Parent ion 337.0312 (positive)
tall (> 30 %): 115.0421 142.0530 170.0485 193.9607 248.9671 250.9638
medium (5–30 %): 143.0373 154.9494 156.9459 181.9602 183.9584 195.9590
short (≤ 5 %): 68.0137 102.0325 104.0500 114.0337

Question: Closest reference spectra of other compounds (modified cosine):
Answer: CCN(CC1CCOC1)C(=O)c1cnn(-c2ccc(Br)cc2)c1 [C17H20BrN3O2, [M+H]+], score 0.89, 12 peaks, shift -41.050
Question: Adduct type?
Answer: [M+H]+
Question: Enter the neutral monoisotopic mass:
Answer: 336.0222
Question: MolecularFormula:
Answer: C13H13BrN4O2
Question: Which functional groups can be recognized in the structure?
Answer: amide, benzene ring, imidazole, aryl bromide
Question: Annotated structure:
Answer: CN(CC(N)=O)C(=O)c1cn(-c2ccc(Br)cc2)cn1
Question: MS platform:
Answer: Bruker timsTOF Pro 2
Question: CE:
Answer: 60 eV
Question: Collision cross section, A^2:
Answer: 171.5
